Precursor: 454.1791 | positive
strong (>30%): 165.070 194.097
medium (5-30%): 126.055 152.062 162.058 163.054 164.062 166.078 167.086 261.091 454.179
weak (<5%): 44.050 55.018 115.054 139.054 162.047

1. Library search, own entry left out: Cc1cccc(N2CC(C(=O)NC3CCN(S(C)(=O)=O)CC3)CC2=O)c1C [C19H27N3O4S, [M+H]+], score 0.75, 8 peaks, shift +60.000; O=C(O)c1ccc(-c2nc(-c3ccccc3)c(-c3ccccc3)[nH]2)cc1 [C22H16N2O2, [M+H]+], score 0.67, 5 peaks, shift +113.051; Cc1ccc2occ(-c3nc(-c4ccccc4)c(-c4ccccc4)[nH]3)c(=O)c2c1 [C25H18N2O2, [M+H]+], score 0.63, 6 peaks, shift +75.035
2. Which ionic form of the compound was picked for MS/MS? [M+H]+
3. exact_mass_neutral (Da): 453.1722
4. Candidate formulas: C13H27ClF3N7O5 (+0.9 ppm), C24H27N3O4S (-0.9 ppm), C17H32N3O7PS (+4.3 ppm); 110 CHNOPSFCl formulas within 5 ppm
5. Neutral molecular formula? C24H27N3O4S
6. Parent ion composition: C24H28N3O4S+
7. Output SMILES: O=C(NCCN1CCS(=O)(=O)CC1)C1CC(=O)N(c2ccc3c(c2)Cc2ccccc2-3)C1
8. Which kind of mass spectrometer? Orbitrap ID-X, MSn scans merged into one pseudo-MS2
9. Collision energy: NCE 20/30/40/60 merged
